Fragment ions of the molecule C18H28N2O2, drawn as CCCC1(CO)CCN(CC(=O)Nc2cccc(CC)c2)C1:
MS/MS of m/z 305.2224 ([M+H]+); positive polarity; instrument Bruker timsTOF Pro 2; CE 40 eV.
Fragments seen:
# Dominant (>30%)
156.1388
# Intermediate (5-30%)
138.1281, 126.1282, 112.1122, 111.0807, 95.0859, 86.0602, 69.0701
# Minor (<5%)
125.1198, 113.0963, 96.0834, 84.0810
